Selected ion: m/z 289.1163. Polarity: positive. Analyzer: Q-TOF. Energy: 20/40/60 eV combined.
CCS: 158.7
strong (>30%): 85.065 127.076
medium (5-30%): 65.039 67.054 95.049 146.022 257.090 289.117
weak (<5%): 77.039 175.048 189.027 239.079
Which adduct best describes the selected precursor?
[M+H]+
Predicted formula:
C13H15F3N2O2
Any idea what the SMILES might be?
COCCC1(C(=O)Nc2cc(C(F)(F)F)ccn2)CC1
